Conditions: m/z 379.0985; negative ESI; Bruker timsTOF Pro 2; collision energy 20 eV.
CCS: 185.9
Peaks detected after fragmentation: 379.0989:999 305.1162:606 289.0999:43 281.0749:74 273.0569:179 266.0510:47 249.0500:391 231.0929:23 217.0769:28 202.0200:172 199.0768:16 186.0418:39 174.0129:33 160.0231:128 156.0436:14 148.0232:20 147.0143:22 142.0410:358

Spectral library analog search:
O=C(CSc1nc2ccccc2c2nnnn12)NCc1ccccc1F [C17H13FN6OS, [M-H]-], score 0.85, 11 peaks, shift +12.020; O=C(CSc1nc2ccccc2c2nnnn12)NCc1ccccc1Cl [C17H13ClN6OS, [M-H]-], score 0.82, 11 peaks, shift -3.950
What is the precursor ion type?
[M-H]-
What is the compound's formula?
C18H16N6O2S
Precursor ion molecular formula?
C18H15N6O2S-
Main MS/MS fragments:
273.0569 C11H9N6OS-, 202.0200 C8H4N5S-, 160.0231 C9H6NS-
Give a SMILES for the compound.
COc1ccccc1CNC(=O)CSc1nc2ccccc2c2nnnn12
